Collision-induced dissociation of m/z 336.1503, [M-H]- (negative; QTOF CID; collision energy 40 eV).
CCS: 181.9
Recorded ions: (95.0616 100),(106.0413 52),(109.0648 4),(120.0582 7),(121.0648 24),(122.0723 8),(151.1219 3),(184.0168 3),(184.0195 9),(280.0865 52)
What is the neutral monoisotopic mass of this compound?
337.1572
Parent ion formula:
C15H22N5O2S-
Determine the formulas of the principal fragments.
280.0865 C11H14N5O2S-, 122.0723 C6H8N3-, 120.0582 C6H6N3-, 106.0413 C5H4N3-, 95.0616 C5H7N2-
Give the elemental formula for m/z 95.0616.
C5H7N2-
So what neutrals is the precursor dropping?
C4H8 (butene) to 280.0865
Candidate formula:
C15H23N5O2S
RDBE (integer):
7
Groups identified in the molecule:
aniline nitrogen, sulfonamide, pyrazole, pyrimidine
Which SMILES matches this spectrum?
Cc1cc(C)nc(NS(=O)(=O)c2c(C)nn(C(C)(C)C)c2C)n1
Any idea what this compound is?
1-tert-butyl-N-(4,6-dimethylpyrimidin-2-yl)-3,5-dimethyl-1H-pyrazole-4-sulfonamide
